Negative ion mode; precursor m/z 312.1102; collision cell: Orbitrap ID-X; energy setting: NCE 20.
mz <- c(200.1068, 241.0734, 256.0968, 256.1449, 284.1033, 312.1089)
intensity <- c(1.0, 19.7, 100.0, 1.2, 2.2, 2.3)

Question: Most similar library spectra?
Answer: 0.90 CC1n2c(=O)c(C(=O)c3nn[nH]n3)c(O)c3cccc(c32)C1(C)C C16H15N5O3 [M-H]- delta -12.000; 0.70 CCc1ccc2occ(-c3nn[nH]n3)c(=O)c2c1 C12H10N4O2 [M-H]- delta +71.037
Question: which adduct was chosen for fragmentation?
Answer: [M-H]-
Question: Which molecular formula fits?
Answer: C15H15N5O3
Question: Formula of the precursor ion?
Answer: C15H14N5O3-
Question: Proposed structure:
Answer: CC(C)c1ccc2c(c1)c(O)c(C(=O)c1nn[nH]n1)c(=O)n2C
